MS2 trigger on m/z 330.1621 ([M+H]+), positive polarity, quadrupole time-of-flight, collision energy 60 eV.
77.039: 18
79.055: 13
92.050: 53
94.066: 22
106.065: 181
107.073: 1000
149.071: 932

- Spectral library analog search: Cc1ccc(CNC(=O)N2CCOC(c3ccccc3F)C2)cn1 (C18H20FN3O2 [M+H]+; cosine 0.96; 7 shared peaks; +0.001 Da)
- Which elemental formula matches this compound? C18H20FN3O2
- Assign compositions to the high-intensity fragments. 149.071 C8H9N2O+; 107.073 C7H9N+; 106.065 C7H8N+; 92.050 C6H6N+
- functional_groups: urea; benzene ring; pyridine; morpholine; aryl fluoride
- Which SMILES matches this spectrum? Cc1ccc(CNC(=O)N2CCOC(c3cccc(F)c3)C2)cn1
